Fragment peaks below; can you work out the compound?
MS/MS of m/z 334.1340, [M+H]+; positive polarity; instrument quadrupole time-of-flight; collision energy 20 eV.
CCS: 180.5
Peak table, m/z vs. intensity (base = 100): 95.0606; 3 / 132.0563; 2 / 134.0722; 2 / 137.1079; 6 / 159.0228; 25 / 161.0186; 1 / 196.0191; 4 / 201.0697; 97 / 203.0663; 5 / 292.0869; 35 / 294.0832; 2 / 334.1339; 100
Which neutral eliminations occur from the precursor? C3H6 (propene) to 292.0869
Write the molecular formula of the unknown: C15H19N5O2S
Structure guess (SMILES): Cc1nn(C(C)C)c(C)c1S(=O)(=O)N(C)c1cc(C#N)ccn1
